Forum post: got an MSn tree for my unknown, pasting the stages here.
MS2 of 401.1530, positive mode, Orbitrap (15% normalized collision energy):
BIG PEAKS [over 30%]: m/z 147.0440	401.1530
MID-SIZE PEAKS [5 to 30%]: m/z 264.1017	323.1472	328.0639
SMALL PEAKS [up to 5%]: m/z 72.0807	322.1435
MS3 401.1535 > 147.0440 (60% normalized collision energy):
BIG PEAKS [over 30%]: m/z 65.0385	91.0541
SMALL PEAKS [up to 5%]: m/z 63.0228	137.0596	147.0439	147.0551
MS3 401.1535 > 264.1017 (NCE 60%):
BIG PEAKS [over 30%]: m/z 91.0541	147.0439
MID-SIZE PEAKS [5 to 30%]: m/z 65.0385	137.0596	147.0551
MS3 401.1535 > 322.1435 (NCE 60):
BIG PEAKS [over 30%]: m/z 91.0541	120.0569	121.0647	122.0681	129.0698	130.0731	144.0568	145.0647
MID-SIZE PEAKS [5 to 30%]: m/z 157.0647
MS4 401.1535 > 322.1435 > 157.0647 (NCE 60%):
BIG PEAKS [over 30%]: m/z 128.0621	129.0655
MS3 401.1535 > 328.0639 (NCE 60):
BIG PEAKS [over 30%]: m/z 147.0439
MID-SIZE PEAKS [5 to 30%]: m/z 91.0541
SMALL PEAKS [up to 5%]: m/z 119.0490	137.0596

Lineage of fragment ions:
C21H25N2O4S+ -(C12H18N2O2S)-> C9H7O2+
C21H25N2O4S+ -(C4H11NO2S)-> C17H14NO2+
C21H25N2O4S+ -(C4H11N)-> C17H14NO4S+
Ion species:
[M+H]+
Anyone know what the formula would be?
C21H24N2O4S
Which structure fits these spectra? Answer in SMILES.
c12ccc(C(=O)N3CCc4cc(S(=O)(=O)N(CC)CC)ccc43)cc1CCO2
